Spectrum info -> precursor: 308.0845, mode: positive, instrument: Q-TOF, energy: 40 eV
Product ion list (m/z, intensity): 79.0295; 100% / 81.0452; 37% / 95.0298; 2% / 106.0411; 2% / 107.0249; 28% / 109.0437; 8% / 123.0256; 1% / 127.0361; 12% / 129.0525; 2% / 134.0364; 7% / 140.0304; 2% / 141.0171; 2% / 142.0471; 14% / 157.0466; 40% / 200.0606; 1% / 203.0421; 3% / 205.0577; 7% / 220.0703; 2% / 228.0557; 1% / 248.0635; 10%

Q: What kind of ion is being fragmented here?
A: [M+H]+
Q: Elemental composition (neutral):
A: C14H11F2N3O3
Q: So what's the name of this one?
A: methyl 2-(2,5-difluorophenyl)-2-[(pyrazin-2-yl)formamido]acetate
Q: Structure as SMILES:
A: COC(=O)C(NC(=O)c1cnccn1)c1cc(F)ccc1F
